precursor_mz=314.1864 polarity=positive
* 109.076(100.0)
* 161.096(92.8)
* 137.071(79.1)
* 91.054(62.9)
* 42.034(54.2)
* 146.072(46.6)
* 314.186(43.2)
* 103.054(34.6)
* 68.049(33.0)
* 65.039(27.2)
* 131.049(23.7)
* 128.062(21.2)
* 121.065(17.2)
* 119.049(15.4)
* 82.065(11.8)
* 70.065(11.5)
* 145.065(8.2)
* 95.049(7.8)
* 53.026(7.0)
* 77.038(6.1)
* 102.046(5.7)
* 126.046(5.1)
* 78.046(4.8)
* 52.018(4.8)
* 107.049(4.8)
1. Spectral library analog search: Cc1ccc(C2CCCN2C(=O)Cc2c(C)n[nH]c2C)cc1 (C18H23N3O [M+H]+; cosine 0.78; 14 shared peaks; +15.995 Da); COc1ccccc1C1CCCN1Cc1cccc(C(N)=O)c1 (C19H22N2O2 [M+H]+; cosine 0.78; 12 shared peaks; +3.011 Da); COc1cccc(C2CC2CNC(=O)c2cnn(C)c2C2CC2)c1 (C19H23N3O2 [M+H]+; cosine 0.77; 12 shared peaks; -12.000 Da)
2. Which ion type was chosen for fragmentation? [M+H]+
3. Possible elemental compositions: C18H23N3O2 (+0.3 ppm), C11H23N9S (-1.9 ppm), C13H26F3N3S (-2.7 ppm), C13H24ClN7 (+3.0 ppm), C13H23F4N3O (+4.5 ppm); 13 CHNOPSFCl formulas within 5 ppm
4. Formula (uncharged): C18H23N3O2
5. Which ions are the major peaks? 161.096 C11H13O+, 137.071 C7H9N2O+, 109.076 C6H9N2+
6. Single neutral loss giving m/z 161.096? C7H11N3O
7. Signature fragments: 91.054 = benzyl/tropylium
8. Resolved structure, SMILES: COc1ccc(C2CCCN2C(=O)Cc2c(C)n[nH]c2C)cc1
9. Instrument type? Orbitrap ID-X, MSn scans merged into one pseudo-MS2
10. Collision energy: stepped or merged NCE 20/40/45/60
